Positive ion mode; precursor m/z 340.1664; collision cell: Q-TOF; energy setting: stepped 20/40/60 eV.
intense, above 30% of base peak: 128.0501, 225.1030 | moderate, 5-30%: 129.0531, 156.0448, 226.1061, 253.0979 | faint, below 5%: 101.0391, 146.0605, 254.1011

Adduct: [M+H]+
Precursor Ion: C19H22N3O3+
Neutral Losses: C4H9NO (morpholine) to 253.0979
Formula: C19H21N3O3
Rdbe: 11
Smiles: O=C(C1CCCN1C(=O)c1nccc2ccccc12)N1CCOCC1
Name: 1-[2-(morpholine-4-carbonyl)pyrrolidine-1-carbonyl]isoquinoline
